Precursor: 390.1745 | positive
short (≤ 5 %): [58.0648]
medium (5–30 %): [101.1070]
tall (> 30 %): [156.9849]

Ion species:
[M+H]+
Formula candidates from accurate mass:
C22H23N5S (-0.5 ppm), C21H25ClFN3O (+0.5 ppm), C10H23F3N9O2P (+2.0 ppm); 44 CHNOPSFCl formulas within 5 ppm
Which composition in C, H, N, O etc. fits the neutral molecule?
C21H25ClFN3O
Ring/double-bond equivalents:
10
Write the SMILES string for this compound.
Cc1ccc(C(CNC(=O)c2c(F)cccc2Cl)N2CCN(C)CC2)cc1
MS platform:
Orbitrap ID-X
Collision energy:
NCE 60
